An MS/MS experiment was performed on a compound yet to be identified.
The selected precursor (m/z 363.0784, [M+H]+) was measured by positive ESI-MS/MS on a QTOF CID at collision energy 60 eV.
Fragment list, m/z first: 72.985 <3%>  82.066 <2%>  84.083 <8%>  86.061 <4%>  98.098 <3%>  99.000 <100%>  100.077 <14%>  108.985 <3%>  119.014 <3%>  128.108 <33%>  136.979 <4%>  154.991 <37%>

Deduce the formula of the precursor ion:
C14H20ClN2O5S+
Which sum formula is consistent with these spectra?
C14H19ClN2O5S
Functional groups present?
carboxylic acid; tertiary amine; sulfonamide; benzene ring; morpholine; aryl chloride
Canonical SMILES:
c1cc(S(=O)(=O)NC(C)CN2CCOCC2)cc(Cl)c1C(=O)O
